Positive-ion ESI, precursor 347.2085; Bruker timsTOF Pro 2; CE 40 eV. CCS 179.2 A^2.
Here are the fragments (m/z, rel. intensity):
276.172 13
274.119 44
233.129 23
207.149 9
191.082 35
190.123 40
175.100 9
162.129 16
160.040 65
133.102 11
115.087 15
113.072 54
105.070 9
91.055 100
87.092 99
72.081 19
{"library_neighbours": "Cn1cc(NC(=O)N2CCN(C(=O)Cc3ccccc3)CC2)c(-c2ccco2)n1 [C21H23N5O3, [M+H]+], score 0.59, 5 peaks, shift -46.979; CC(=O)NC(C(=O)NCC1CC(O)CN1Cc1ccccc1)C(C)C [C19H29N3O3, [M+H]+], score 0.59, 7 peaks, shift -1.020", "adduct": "[M+H]+", "formula": "C18H26N4O3", "diagnostic_ions": "91.055 = benzyl/tropylium", "smiles": "CC(C)N(C)C(=O)c1ccc(CNC(=O)N2CCNC(=O)C2C)cc1"}
